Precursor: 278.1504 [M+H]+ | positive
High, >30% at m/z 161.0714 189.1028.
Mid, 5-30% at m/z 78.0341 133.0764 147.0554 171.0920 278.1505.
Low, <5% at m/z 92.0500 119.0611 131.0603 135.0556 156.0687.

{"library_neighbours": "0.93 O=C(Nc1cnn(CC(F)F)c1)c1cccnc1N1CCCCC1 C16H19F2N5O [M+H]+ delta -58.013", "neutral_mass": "277.1426", "formula": "C14H19N3O3", "smiles": "CC(NC(=O)c1cccnc1N1CCCCC1)C(=O)O", "name": "(2S)-2-{[2-(piperidin-1-yl)pyridin-3-yl]formamido}propanoic acid", "instrument": "Bruker timsTOF Pro 2", "collision_energy": "20/40/60 eV combined", "ccs": "163.5"}
